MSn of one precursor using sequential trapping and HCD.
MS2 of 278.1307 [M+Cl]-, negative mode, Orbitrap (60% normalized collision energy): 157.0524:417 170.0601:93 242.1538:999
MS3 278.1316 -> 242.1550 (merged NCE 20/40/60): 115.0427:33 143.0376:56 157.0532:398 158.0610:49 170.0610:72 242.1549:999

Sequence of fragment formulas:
C16H21ClNO- -(ClH)-> C16H20NO-
Formula	C16H21NO
Smiles	CCCCCCCc1cc(=O)c2ccccc2[nH]1
Name	2-heptylquinolin-4(1H)-one
Reported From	Ruta graveolens, Pseudomonas aeruginosa
